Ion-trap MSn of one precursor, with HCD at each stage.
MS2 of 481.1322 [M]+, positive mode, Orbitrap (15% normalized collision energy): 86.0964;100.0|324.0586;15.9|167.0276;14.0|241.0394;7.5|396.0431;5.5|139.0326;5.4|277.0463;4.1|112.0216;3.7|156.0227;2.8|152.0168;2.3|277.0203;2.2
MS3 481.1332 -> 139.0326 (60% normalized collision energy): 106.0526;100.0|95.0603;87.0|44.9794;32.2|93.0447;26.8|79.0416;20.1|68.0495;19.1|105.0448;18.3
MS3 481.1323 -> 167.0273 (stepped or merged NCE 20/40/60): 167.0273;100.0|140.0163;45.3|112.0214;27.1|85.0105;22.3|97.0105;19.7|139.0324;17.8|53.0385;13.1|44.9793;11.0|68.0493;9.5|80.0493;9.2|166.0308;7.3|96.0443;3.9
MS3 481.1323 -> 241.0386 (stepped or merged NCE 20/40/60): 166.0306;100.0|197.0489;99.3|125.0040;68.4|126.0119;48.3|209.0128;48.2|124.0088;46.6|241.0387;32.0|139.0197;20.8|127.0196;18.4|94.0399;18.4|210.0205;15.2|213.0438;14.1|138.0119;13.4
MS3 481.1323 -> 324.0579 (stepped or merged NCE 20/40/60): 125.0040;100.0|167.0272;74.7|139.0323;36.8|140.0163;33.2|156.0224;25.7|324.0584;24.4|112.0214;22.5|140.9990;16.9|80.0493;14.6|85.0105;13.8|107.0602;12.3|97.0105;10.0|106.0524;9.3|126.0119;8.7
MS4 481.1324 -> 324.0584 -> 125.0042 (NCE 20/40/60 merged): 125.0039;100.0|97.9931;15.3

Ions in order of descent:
C19H25N6O5S2+ -(C13H18N4O5S)-> C6H7N2S+
C19H25N6O5S2+ -(C12H18N4O4S)-> C7H7N2OS+
C19H25N6O5S2+ -(C11H16N2O2S)-> C8H9N4O3S+
C19H25N6O5S2+ -(C7H11NO3)-> C12H14N5O2S2+ -(C8H11N2O2S)-> C4H3N3S+
Top-ranked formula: C19H25N6O5S2+
SMILES: CON=C(C(=O)NC1C(=O)N2C(C(=O)O)=C(C[N+]3(C)CCCC3)CSC12)c1csc(N)n1
State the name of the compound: cefepime
